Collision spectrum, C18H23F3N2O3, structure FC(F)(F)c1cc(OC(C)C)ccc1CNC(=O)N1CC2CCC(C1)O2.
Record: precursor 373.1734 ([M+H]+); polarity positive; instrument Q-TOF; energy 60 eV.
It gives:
82.029=5
96.081=3
114.092=3
125.041=8
127.036=9
140.072=8
175.037=100
CCS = 186.9
